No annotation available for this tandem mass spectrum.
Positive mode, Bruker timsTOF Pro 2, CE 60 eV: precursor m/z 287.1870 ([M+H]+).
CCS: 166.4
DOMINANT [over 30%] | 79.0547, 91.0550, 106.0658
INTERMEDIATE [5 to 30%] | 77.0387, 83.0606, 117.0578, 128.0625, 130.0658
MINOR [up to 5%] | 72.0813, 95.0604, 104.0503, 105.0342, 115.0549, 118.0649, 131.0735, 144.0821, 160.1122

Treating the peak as [M+H]+ leaves a neutral of 287.1870 - 1.0073 = 286.1797 Da.
10 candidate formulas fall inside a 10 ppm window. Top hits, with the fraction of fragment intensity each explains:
C16H22N4O +1.3 ppm, 100%
C13H23FN4O2 -2.7 ppm, 92%
C14H27N2O2P -4.5 ppm, 92%
C15H27ClN2O -5.1 ppm, 30%
C9H19FN10 +6.7 ppm, 96%
Formula C16H22N4O matches the most product ion signal (+1.3 ppm, 8 rings plus double bonds).
Key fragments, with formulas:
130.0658 C9H8N+, loss of C7H15N3O
117.0578 C8H7N+, loss of C8H16N3O
106.0658 C7H8N+, loss of C9H15N3O
91.0550 C7H7+, loss of C9H16N4O; benzyl/tropylium
83.0606 C4H7N2+, loss of C12H16N2O
79.0547 C6H7+, loss of C10H16N4O
77.0387 C6H5+, loss of C10H18N4O; phenyl
Cleaved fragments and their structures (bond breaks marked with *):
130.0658 *C(C)NC(*)c1ccccc1
106.0658 *NC(*)c1ccccc1
91.0550 *C(*)c1ccccc1
83.0606 *n1cc(C)cn1
Compound: 2-{[3-(4-methyl-1H-pyrazol-1-yl)butan-2-yl]amino}-2-phenylacetamide. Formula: C16H22N4O. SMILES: Cc1cnn(C(C)C(C)NC(C(N)=O)c2ccccc2)c1.
